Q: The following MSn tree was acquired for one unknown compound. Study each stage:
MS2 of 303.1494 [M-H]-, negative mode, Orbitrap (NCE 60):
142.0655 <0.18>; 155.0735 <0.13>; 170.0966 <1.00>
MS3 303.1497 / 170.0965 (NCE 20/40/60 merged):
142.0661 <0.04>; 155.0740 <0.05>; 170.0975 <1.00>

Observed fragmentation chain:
C20H19N2O-, minus C8H7NO gives C12H12N-
formula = C20H20N2O
smiles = c1ccc(CN2C(=O)CCC2c2c(C)[nH]c3ccccc23)cc1
name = 1-benzyl-5-(2-methyl-1H-indol-3-yl)-2-pyrrolidinone
